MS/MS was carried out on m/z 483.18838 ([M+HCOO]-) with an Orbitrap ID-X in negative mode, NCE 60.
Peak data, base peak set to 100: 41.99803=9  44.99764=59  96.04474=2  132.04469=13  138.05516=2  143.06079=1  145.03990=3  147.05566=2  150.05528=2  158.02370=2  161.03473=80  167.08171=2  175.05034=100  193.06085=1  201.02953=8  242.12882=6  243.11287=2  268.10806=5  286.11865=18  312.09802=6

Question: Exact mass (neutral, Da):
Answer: 438.1903
Question: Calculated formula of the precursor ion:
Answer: C24H27N4O7-
Question: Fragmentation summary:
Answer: 312.09802 C16H14N3O4-, 286.11865 C15H16N3O3-, 268.10806 C15H14N3O2-, 242.12882 C14H16N3O-, 41.99803 CNO-
Question: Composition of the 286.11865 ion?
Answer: C15H16N3O3-
Question: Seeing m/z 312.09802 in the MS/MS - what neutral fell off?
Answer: C8H13NO3
Question: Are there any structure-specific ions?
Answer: 41.99803 = cyanate
Question: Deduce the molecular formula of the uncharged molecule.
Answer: C23H26N4O5
Question: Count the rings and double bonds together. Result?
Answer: 13
Question: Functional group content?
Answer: amide; benzene ring; furan; pyrimidine
Question: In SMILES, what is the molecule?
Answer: O=C(CCn1c(=O)c2ccccc2n(CC(=O)NC2CCCC2)c1=O)NCc1ccco1
